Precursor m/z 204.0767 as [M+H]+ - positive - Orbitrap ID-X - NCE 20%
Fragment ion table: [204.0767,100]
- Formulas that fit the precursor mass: C10H9N3O2 (-0.3 ppm), C5H10ClN7 (+4.0 ppm), C5H12F3N3S (-4.8 ppm); 4 CHNOPSFCl formulas within 5 ppm
- Proposed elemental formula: C10H9N3O2
